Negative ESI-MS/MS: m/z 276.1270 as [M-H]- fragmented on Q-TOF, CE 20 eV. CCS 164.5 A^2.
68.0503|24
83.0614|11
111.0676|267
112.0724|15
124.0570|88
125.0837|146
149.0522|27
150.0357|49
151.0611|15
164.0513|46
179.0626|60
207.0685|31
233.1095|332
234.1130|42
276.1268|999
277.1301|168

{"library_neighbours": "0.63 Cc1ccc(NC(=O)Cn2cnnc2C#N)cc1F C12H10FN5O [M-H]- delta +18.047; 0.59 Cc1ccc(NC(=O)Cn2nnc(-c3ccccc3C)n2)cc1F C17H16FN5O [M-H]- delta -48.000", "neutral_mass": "277.1339", "formula": "C13H16FN5O", "fragments": "125.0837 C5H9N4-; 124.0570 C7H7FN-; 111.0676 C4H7N4-", "smiles": "CCCc1nnnn1CC(=O)Nc1ccc(C)c(F)c1"}
